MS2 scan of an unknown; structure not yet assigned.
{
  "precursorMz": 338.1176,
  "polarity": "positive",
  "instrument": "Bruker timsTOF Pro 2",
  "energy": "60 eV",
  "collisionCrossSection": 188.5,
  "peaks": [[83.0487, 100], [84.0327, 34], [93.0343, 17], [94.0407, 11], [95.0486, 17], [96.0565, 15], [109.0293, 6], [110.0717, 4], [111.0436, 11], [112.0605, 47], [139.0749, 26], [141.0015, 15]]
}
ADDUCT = [M+H]+
FORMULA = C15H19N3O4S
SMILES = CCn1cncc(NS(=O)(=O)c2ccc(OC(C)C)cc2)c1=O
